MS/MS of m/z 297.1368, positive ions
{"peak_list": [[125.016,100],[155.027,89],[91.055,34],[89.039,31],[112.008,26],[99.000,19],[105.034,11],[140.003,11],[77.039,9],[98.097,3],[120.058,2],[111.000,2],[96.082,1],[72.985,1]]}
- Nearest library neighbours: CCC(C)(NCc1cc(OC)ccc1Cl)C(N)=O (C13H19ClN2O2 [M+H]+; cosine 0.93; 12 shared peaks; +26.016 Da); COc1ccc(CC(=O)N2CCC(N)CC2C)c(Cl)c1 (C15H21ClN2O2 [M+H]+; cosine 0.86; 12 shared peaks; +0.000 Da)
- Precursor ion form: [M+H]+
- What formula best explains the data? C15H21ClN2O2
- Which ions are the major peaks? 155.027 C8H8ClO+; 125.016 C7H6Cl+; 91.055 C7H7+
- Give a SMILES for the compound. C1CCCN(Cc2cc(OC)ccc2Cl)C1(C)C(N)=O
- Instrument: Bruker timsTOF Pro 2
- Collision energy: 60 eV
- CCS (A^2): 165.7
